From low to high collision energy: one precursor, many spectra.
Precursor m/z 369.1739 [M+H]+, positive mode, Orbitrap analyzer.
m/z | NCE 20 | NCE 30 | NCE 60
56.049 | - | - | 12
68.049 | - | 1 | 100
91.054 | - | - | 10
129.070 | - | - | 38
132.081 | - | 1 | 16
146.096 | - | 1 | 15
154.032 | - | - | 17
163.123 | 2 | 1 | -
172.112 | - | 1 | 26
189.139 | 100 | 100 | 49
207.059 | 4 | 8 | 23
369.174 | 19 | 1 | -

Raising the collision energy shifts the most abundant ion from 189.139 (C12H17N2+) to 68.049 (C4H6N+).
1. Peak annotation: 207.059 C10H11N2OS+, 189.139 C12H17N2+, 172.112 C12H14N+, 146.096 C10H12N+, 132.081 C9H10N+, 129.070 C10H9+, 91.054 C7H7+, 68.049 C4H6N+
2. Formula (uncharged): C20H24N4OS
3. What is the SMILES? Cc1sc2nc(C(C)N3CC(N)C(c4ccccc4)C3)[nH]c(=O)c2c1C
